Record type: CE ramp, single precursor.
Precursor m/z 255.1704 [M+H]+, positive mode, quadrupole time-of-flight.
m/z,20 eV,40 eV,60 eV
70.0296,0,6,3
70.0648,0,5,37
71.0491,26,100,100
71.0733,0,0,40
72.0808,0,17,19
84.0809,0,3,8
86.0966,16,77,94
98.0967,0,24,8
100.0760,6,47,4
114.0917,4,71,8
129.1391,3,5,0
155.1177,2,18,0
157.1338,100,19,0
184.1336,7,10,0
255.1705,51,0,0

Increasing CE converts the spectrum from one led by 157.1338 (C8H17N2O+) to one led by 71.0491 (C4H7O+).
1. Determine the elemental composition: C13H22N2O3
2. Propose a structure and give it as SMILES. CN1C(=O)C(C)N(C(=O)C2CCCO2)C(C)C1C
